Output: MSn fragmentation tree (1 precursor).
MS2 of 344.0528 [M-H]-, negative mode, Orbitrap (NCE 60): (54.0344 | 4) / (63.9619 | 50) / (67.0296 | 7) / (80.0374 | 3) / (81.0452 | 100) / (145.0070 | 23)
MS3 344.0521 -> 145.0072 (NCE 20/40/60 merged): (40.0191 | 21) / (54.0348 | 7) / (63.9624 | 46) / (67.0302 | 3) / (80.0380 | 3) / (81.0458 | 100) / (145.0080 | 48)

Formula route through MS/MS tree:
C13H12F2N3O4S- -(C9H7F2NO2)-> C4H5N2O2S-
1. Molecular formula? C13H13F2N3O4S
2. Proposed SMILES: CN(C(C(=O)O)c1c(F)cccc1F)S(=O)(=O)c1cn(C)cn1
